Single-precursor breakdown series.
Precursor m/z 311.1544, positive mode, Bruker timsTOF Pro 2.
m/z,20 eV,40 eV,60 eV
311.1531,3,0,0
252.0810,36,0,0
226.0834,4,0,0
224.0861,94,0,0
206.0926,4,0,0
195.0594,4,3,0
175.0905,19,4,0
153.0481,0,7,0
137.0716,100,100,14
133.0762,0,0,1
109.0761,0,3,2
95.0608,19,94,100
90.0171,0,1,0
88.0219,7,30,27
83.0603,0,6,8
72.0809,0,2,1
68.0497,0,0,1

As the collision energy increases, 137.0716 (C7H9N2O+) gives way to 95.0608 (C5H7N2+) as the dominant ion.
ADDUCT	[M+H]+
FRAGMENTS	252.0810 C11H14N3O2S+; 224.0861 C10H14N3OS+; 175.0905 C7H15N2OS+; 137.0716 C7H9N2O+; 95.0608 C5H7N2+; 88.0219 C3H6NS+
FORMULA	C14H22N4O2S
SMILES	CCN(C)C(=O)C1CSCN1C(=O)CCc1cnn(C)c1
NAME	N-ethyl-N-methyl-3-[3-(1-methyl-1H-pyrazol-4-yl)propanoyl]-1,3-thiazolidine-4-carboxamide
